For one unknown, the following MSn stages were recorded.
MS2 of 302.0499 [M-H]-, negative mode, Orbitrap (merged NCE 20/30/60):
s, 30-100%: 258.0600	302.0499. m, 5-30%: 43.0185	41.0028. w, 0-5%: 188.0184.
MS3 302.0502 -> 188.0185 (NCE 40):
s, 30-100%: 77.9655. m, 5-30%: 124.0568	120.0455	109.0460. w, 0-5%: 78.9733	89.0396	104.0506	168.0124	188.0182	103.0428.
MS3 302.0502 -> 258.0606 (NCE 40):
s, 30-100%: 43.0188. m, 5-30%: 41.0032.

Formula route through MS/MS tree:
C12H13FNO5S- -(C5H6O3)-> C7H7FNO2S-
C12H13FNO5S- -(CO2)-> C11H13FNO3S-
formula	C12H14FNO5S
smiles	Cc1cccc(S(=O)(=O)N2CCOC(C(=O)O)C2)c1F
name	4-(2-fluoro-3-methylbenzenesulfonyl)morpholine-2-carboxylic acid
